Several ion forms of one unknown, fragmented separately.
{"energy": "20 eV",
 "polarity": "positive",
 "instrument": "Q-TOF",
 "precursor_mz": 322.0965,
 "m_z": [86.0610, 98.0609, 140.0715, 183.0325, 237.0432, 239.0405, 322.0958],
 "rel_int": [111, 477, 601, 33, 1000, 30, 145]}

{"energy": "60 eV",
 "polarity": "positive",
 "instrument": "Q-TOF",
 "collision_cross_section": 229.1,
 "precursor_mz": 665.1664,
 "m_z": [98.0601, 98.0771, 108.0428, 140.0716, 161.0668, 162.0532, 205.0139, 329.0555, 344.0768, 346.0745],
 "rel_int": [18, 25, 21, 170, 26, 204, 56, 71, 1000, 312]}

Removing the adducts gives 321.0892 from 322.0965 as [M+H]+, 321.0886 from 665.1664 as [2M+Na]+.
FORMULA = C15H16ClN3O3
FRAGMENTS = from the [M+H]+ precursor, 237.0432 C11H10ClN2O2+, 183.0325 C8H8ClN2O+, 98.0609 C5H8NO+, 86.0610 C4H8NO+
SMILES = COc1c(Cl)cccc1-c1noc(CCN2CCCC2=O)n1
